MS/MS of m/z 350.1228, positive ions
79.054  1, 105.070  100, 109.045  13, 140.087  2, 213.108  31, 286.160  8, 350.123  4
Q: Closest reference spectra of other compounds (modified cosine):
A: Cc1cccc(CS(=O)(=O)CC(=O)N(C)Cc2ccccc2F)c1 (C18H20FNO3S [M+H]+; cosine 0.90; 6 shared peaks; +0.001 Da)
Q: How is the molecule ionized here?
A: [M+H]+
Q: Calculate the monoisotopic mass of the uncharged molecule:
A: 349.1148
Q: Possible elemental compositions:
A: C18H20FNO3S (+2.1 ppm), C13H21ClFN5OS (+4.5 ppm), C9H19F3N5O4P (+8.2 ppm); 80 CHNOPSFCl formulas within 10 ppm
Q: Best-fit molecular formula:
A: C18H20FNO3S
Q: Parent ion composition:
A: C18H21FNO3S+
Q: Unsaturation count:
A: 9
Q: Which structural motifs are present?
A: amide, sulfone, benzene ring, aryl fluoride
Q: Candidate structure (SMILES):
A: Cc1ccccc1CS(=O)(=O)CC(=O)N(C)Cc1ccccc1F
Q: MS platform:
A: Bruker timsTOF Pro 2
Q: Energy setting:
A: 20 eV
Q: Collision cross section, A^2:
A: 173.6
